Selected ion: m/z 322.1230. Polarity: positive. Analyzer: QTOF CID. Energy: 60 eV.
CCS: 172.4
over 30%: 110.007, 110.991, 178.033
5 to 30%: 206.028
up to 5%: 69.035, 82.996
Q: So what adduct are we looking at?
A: [M+H]+
Q: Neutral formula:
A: C15H19N3O3S
Q: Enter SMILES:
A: Cc1oc(-c2ccsc2)nc1CC(=O)NC(C)C(=O)N(C)C
